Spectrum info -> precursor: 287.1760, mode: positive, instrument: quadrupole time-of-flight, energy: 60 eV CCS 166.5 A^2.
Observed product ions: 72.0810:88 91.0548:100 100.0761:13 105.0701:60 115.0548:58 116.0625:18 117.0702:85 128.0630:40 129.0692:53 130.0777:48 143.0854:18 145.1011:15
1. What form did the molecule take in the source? [M+H-NH3]+
2. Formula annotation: C17H25N3O2
3. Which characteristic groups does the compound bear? amide; urea; benzene ring
4. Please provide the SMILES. CC1(CNC(=O)NCC(C)(C)C(N)=O)Cc2ccccc2C1
